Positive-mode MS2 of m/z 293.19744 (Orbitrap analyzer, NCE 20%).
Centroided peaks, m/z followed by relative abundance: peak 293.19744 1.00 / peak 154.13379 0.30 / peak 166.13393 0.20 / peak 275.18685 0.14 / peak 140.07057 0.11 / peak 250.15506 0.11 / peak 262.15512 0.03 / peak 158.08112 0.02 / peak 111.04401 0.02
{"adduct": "[M+H]+", "formula": "C15H24N4O2", "smiles": "CC(C)CCn1ccc(NC(=O)C23CNCC2COC3)n1"}
